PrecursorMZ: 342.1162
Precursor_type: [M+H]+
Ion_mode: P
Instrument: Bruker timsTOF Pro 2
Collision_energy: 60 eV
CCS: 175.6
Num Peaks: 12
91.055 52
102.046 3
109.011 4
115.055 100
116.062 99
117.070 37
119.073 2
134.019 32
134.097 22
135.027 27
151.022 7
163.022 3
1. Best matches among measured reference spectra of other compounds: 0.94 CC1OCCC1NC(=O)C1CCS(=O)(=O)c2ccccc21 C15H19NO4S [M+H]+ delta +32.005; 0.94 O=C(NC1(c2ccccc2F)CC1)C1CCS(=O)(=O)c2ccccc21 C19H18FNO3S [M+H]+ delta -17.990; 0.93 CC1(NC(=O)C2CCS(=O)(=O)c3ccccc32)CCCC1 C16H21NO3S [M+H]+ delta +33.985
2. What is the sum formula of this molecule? C19H19NO3S
3. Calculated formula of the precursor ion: C19H20NO3S+
4. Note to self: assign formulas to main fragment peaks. 116.062 C9H8+; 115.055 C9H7+; 91.055 C7H7+
5. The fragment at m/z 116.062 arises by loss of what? C10H12NO3S
6. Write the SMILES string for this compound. O=C(NC1(c2ccccc2)CC1)C1CCS(=O)(=O)c2ccccc21
